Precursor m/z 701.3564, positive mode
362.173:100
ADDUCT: [2M+Na]+
FORMULA: C21H25NO3
INSTRUMENT: Bruker timsTOF Pro 2
COLLISION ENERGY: 20 eV
CCS: 268.9
